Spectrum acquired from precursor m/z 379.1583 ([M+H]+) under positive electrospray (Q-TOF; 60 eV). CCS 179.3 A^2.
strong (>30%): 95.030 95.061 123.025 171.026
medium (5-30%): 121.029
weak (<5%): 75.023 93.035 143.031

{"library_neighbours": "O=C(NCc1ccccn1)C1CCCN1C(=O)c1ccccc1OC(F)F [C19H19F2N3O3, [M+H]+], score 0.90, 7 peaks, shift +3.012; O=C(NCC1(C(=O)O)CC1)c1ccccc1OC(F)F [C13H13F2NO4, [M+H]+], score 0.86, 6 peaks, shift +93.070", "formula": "C18H20F2N4O3", "fragments": "171.026 C8H5F2O2+; 123.025 C7H4FO+; 121.029 C7H5O2+", "groups": "amide, benzene ring, pyrrolidine, pyrazole", "smiles": "Cn1nccc1CNC(=O)C1CCCN1C(=O)c1ccccc1OC(F)F", "name": "1-[2-(difluoromethoxy)benzoyl]-N-[(1-methyl-1H-pyrazol-5-yl)methyl]pyrrolidine-2-carboxamide"}
